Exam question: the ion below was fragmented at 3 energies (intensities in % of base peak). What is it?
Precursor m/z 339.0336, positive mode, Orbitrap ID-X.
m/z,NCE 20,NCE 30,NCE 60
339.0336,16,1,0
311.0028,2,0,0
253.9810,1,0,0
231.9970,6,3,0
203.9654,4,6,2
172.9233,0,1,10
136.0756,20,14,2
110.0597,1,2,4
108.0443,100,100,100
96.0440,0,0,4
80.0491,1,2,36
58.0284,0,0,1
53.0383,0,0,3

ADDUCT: [M+H]+
FRAGMENTS: 136.0756 C8H10NO+; 108.0443 C6H6NO+; 80.0491 C5H6N+
FORMULA: C14H15BrN2O3
SMILES: c1cnc(OCC)c(CN(C)C(=O)c2ccc(Br)o2)c1
NAME: 5-BROMO-N-[(2-ETHOXYPYRIDIN-3-YL)METHYL]-N-METHYLFURAN-2-CARBOXAMIDE
